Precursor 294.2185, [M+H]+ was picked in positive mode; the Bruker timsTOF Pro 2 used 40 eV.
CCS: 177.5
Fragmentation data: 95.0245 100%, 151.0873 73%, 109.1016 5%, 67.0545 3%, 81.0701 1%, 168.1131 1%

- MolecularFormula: C16H27N3O2
- SMILES: CC(C)Cn1cc(C(=O)NCC2CCCC(C)(C)O2)cn1
